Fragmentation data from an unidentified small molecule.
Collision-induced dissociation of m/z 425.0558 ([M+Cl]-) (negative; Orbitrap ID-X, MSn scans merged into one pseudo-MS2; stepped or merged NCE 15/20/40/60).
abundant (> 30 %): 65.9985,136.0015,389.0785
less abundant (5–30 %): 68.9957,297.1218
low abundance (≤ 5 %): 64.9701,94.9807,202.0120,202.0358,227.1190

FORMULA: C16H17F3N2O4S
NAME: N-[2-(CYCLOHEX-1-EN-1-YL)ETHYL]-5-[5-(TRIFLUOROMETHYL)-1,2-OXAZOL-3-YL]FURAN-2-SULFONAMIDE
SMILES: O=S(=O)(NCCC1=CCCCC1)c1ccc(-c2cc(C(F)(F)F)on2)o1
